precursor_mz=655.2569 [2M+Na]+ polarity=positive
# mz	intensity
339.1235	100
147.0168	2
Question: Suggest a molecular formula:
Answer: C16H17FN4O2
Question: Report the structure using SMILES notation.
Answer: C1CN(C(=O)Cc2nnc(C)o2)c2cc(F)ccc2N1C1CC1
Question: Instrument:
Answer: Bruker timsTOF Pro 2
Question: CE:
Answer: stepped 20/40/60 eV
Question: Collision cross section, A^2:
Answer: 259.7
